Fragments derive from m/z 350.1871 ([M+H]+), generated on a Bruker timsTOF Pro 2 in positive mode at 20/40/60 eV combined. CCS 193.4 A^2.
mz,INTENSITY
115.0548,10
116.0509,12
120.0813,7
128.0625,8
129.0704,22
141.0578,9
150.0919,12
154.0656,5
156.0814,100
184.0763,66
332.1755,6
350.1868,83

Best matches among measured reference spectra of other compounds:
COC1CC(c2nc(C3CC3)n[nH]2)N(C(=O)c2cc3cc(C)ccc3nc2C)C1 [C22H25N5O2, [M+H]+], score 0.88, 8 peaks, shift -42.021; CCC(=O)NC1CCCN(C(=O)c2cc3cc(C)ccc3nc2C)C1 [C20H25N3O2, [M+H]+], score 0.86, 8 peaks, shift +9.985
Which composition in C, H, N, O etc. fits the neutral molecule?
C21H23N3O2
Q: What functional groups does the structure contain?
amide; methoxy; benzene ring; pyridine
Assigned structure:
COc1c(C)cnc(CNC(=O)c2cc3cc(C)ccc3nc2C)c1C
Name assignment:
N-[(4-methoxy-3,5-dimethylpyridin-2-yl)methyl]-2,6-dimethylquinoline-3-carboxamide
